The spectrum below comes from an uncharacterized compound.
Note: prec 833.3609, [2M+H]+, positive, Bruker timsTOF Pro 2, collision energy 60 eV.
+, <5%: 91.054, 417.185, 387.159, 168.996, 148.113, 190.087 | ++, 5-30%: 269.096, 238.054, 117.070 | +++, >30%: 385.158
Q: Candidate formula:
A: C22H28N2O4S
Q: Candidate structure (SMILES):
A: COCC(Cc1ccccc1)N(C)C(=O)c1cccc(S(=O)(=O)N2CCCC2)c1
